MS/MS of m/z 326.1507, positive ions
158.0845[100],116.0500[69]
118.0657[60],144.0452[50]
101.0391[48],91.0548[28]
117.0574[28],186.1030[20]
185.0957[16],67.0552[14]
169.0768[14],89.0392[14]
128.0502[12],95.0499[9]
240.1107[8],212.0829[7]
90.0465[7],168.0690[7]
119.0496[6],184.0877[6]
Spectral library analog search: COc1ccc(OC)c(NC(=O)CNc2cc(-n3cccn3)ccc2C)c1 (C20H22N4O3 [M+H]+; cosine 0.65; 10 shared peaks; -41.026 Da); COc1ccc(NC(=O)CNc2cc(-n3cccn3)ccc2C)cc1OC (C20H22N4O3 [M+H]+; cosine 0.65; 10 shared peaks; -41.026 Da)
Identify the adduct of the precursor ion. [M+H]+
Q: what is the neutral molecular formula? C18H19N3O3
Peak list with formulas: 144.0452 C9H6NO+, 118.0657 C8H8N+, 116.0500 C8H6N+
Neutral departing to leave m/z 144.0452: C9H14N2O2
Structural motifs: carboxylic acid; amide; benzene ring; pyrimidine
Structure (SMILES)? Cc1nccc(-c2cccc(NC(=O)C3CCC(C(=O)O)C3)c2)n1
Instrument: Bruker timsTOF Pro 2
CE: 60 eV
CCS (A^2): 185.1
